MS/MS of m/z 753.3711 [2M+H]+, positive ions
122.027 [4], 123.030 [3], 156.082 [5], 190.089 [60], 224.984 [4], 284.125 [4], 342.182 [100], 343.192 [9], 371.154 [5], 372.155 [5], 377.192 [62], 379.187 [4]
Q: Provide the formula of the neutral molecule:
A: C20H28N2O3S
Q: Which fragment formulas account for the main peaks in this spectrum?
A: 190.089 C8H16NO2S+; 156.082 C11H10N+; 122.027 C3H8NO2S+
Q: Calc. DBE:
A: 8
Q: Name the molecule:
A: 5,5-dioxo-N-{6,7,8,9-tetrahydro-5H-benzo[7]annulen-7-yl}-5lambda6-thia-8-azaspiro[3.6]decane-8-carboxamide
Q: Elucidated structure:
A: O=C(NC1CCc2ccccc2CC1)N1CCC2(CCC2)S(=O)(=O)CC1
Q: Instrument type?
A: Bruker timsTOF Pro 2
Q: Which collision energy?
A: 20/40/60 eV combined
Q: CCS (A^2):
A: 263.0
